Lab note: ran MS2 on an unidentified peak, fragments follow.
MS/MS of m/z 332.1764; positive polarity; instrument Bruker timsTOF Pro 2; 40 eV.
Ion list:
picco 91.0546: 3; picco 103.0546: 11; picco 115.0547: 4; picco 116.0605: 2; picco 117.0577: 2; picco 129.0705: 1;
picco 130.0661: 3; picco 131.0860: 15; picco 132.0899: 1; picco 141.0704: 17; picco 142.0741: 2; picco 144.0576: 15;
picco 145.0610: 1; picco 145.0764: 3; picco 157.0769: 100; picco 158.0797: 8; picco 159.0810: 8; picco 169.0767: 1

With [M+H]+ as the ion type, we get M = 332.1764 - 1.0073 = 331.1691.
Note: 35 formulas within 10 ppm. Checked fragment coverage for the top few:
C8H20F3N9O2 -0.2 ppm, 84%
C18H22FN3O2 -1.5 ppm, 94%
C21H21N3O +2.0 ppm, 93%
C18H25N3OS -8.2 ppm, 93%
Candidate C21H21N3O preferred (+2.0 ppm, RDBE 13); candidates such as C18H22FN3O2 achieve the same coverage only with more heteroatom kinds.
Explaining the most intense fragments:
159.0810 C11H11O+, loss of C10H11N3
157.0769 C10H9N2+, loss of C11H13NO
144.0576 C8H6N3+, loss of C13H16O
141.0704 C11H9+, loss of C10H13N3O
131.0860 C10H11+, loss of C11H11N3O
115.0547 C9H7+, loss of C12H15N3O
103.0546 C8H7+, loss of C13H15N3O
Substructure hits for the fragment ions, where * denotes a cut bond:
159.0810 *C(=O)C1CC1c1ccccc1C
157.0769 *Cc1ncc(-c2ccccc2)[nH]1
131.0860 *C1CC1c1ccccc1C
115.0547 *c1ccccc1C1CC1*
Solution: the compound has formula C21H21N3O and SMILES n1cc(-c2ccccc2)[nH]c1CNC(=O)C1CC1c1ccccc1C.
